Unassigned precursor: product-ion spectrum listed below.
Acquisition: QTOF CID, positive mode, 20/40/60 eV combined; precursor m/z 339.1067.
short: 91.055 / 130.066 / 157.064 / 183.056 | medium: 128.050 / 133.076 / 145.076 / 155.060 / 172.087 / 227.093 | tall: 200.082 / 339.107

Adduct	[M+H]+
Neutral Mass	338.0991
Precursor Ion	C15H14F3N4O2+
Fragments	227.093 C12H11N4O+
Formula	C15H13F3N4O2
Rdbe	10
Groups	alcohol; benzene ring; pyrazole; pyrimidine; trifluoromethyl
Smiles	n1(CC(O)C(F)(F)F)cnc2c(cnn2-c2ccccc2C)c1=O
Name	1-(2-methylphenyl)-5-(3,3,3-trifluoro-2-hydroxypropyl)-1H,4H,5H-pyrazolo[3,4-d]pyrimidin-4-one
